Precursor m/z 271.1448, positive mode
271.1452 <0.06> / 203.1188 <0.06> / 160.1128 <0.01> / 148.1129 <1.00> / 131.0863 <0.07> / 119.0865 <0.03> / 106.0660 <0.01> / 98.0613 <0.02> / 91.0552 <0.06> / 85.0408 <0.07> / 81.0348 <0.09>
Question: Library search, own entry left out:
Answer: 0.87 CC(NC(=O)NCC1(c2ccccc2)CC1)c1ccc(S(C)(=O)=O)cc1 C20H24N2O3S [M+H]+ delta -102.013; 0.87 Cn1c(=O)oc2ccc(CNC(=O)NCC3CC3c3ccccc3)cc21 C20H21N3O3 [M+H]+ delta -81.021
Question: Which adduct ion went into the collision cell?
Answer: [M+H]+
Question: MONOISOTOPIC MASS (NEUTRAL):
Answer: 270.1368
Question: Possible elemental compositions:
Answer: C11H21F3N2S (-0.9 ppm), C16H18N2O2 (+2.6 ppm), C10H20F2N2O4 (-5.9 ppm), C12H24ClFO3 (-8.4 ppm); 19 CHNOPSFCl formulas within 10 ppm
Question: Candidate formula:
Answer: C16H18N2O2
Question: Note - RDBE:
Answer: 9
Question: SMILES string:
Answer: O=C(NCc1ccco1)NCC1(c2ccccc2)CC1
Question: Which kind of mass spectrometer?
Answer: Bruker timsTOF Pro 2
Question: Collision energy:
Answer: 20 eV
Question: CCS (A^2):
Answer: 237.9
